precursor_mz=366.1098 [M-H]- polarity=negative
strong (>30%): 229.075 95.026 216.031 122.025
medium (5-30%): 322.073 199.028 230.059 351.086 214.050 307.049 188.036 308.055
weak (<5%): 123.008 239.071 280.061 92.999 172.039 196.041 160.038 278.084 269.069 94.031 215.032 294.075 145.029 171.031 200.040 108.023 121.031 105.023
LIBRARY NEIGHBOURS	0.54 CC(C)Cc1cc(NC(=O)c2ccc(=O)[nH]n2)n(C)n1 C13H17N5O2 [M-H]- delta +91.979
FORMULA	C19H17N3O5
PRECURSOR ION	C19H16N3O5-
FRAGMENTS	351.086 C18H13N3O5-, 230.059 C11H8N3O3-, 95.026 C4H3N2O-
GROUPS	amide, methoxy, benzene ring
SMILES	COc1ccc(Oc2cc(NC(=O)c3ccc(=O)[nH]n3)ccc2OC)cc1
INSTRUMENT	Bruker timsTOF Pro 2
COLLISION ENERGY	40 eV
CCS	201.1
